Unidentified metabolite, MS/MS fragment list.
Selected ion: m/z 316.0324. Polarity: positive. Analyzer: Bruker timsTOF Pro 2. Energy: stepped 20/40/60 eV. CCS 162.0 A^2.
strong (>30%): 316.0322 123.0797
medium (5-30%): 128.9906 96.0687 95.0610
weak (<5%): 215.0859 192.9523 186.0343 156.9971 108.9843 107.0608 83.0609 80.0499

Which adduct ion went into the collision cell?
[M+H]+
Neutral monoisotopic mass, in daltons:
315.0245
What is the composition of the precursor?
C12H12ClFN3O2S+
Fragment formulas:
128.9906 C6H3ClF+
How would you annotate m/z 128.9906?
C6H3ClF+
Give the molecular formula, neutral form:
C12H11ClFN3O2S
rdbe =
8
Which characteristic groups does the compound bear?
aniline nitrogen, sulfonamide, benzene ring, pyrimidine, aryl fluoride, aryl chloride
What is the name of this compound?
2-chloro-N-(4,6-dimethylpyrimidin-2-yl)-5-fluorobenzene-1-sulfonamide
Compound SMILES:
Clc1ccc(F)cc1S(=O)(=O)Nc1nc(C)cc(C)n1
